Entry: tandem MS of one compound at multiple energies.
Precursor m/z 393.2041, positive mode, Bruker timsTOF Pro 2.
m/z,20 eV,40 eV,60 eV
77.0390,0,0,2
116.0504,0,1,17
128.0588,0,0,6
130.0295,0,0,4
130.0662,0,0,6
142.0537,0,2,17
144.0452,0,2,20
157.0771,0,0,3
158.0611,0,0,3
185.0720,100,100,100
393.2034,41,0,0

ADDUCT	[M+H]+
FRAGMENTS	185.0720 C11H9N2O+; 142.0537 C9H6N2+
FORMULA	C21H24N6O2
SMILES	CCOc1ccnc(N2CCN(C(=O)c3cn(C)nc3-c3ccccc3)CC2)n1
